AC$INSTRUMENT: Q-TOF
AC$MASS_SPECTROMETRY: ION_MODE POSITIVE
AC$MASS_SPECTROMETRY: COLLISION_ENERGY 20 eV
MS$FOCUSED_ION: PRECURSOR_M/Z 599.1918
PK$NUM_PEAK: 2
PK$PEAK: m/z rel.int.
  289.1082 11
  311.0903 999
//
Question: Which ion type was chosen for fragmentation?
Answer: [2M+Na]+
Question: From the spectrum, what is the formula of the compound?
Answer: C17H12N4O
Question: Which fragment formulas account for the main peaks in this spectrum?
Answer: 311.0903 C17H12N4NaO+
